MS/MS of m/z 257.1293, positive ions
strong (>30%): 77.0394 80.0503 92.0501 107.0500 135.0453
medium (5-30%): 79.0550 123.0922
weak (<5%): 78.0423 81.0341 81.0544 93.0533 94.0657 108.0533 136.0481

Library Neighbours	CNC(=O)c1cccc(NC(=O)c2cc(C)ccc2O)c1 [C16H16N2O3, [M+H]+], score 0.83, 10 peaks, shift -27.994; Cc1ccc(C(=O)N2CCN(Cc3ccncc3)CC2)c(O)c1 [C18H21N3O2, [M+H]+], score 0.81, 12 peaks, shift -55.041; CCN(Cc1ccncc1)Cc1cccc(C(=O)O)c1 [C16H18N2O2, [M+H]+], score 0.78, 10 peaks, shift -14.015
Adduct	[M+H]+
Candidate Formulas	C10H19F3N2S (-0.3 ppm), C15H16N2O2 (+3.3 ppm), C10H17ClN6 (+6.6 ppm), C12H20N2O2S (-9.9 ppm); 19 CHNOPSFCl formulas within 10 ppm
Formula	C15H16N2O2
Rdbe	9
Smiles	Cc1ccc(O)c(C(=O)N(C)Cc2ccccn2)c1
Name	2-hydroxy-N,5-dimethyl-N-[(pyridin-2-yl)methyl]benzamide
Instrument	Bruker timsTOF Pro 2
Collision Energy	60 eV
